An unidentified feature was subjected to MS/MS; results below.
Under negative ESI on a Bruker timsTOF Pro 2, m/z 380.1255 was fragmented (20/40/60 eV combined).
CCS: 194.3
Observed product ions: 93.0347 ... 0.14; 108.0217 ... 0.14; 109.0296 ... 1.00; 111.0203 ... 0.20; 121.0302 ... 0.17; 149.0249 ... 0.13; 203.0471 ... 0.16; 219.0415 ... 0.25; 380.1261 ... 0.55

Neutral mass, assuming [M-H]-: 380.1255 + 1.0073 = 381.1328 Da.
We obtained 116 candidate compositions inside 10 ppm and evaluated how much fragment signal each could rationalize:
C20H19N3O5 +0.8 ppm, 100%
C13H19N9O3S -1.0 ppm, 100%
C17H20FN3O6 -2.2 ppm, 100%
C14H20N7O4P +3.5 ppm, 100%
C18H24NO6P -3.5 ppm, 100%
Result: C20H19N3O5 (+0.8 ppm, RDBE 13). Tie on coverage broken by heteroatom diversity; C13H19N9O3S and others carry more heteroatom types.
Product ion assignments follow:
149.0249 C8H5O3-, loss of C12H13N3O2
121.0302 C7H5O2-, loss of C13H13N3O3
109.0296 C6H5O2-, loss of C14H13N3O3
108.0217 C4H2N3O-, loss of C16H16O4
93.0347 C6H5O-, loss of C14H13N3O4
Fragment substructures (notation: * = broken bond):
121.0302 *COc1ccccc1O*
109.0296 *Oc1ccccc1O*
Conclusion: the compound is c1(OC(C)C)ccc(-c2nonc2NC(=O)C2COc3ccccc3O2)cc1, formula C20H19N3O5.
